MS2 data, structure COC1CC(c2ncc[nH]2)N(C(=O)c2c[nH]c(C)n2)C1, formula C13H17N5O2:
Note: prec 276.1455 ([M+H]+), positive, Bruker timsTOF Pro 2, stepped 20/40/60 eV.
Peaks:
68.0496: 6 <C4H6N+>
69.0444: 13 <C3H5N2+>
78.0338: 8 <C5H4N+>
81.0446: 10 <C4H5N2+>
95.0607: 3 <C5H7N2+>
100.0761: 7 <C5H10NO+>
107.0606: 3 <C6H7N2+>
109.0399: 63 <C5H5N2O+>
119.0607: 100 <C7H7N2+>
126.0666: 3 <C5H8N3O+>
136.0872: 3 <C7H10N3+>
164.0820: 2 <C8H10N3O+>
168.1137: 14 <C8H14N3O+>
182.0929: 11 <C8H12N3O2+>
244.1193: 3 <C12H14N5O+>
276.1459: 20 <C13H18N5O2+>
